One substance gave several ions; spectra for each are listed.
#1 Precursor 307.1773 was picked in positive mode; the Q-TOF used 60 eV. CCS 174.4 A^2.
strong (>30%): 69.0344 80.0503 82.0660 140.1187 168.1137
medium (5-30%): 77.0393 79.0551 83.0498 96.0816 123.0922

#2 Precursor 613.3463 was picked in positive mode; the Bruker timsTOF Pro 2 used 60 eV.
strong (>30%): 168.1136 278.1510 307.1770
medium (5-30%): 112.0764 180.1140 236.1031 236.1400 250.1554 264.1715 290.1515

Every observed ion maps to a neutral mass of 306.1700 from 307.1773 as [M+H]+, 306.1695 from 613.3463 as [2M+H]+.
Formula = C15H22N4O3
Fragments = from the [2M+H]+ precursor, 307.1770 C15H23N4O3+; 278.1510 C14H20N3O3+; 250.1554 C13H20N3O2+; 168.1136 C8H14N3O+; 112.0764 C6H10NO+
Smiles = CC1CC(=O)NCC1C(=O)N1CCC(Cc2ncon2)CC1
